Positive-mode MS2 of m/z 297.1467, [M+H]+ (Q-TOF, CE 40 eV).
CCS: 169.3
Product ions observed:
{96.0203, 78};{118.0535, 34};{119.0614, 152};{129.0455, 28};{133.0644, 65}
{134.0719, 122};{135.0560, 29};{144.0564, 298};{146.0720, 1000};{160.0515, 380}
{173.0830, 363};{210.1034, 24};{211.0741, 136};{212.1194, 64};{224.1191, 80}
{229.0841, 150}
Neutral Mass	296.1386
Fragments	160.0515 C8H6N3O+; 146.0720 C8H8N3+; 144.0564 C8H6N3+
Formula	C15H16N6O
Smiles	c12ccccc1nc(NC(=O)c1c[nH]nn1)n2C1CCCC1
Name	N-(1-cyclopentyl-1H-1,3-benzodiazol-2-yl)-1H-1,2,3-triazole-4-carboxamide
